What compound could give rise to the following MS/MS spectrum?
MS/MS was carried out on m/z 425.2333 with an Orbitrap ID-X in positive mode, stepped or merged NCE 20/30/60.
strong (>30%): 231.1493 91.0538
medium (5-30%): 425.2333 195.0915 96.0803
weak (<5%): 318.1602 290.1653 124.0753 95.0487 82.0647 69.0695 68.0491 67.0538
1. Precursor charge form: [M+H]+
2. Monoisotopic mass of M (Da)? 424.2263
3. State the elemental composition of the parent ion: C27H29N4O+
4. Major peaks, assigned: 231.1493 C14H19N2O+; 195.0915 C13H11N2+; 96.0803 C6H10N+; 91.0538 C7H7+; 68.0491 C4H6N+
5. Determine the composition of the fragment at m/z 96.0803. C6H10N+
6. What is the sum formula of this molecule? C27H28N4O
7. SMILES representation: O=C(NCc1ccccc1)C(C1CCNCC1)n1c(-c2ccccc2)nc2ccccc21
